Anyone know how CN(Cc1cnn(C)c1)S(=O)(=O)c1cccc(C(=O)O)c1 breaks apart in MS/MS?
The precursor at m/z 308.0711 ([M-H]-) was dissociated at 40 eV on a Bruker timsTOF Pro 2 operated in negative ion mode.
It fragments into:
63.9633 (46), 64.9709 (68), 93.9969 (42), 106.0667 (335), 170.0285 (999), 188.0507 (65)
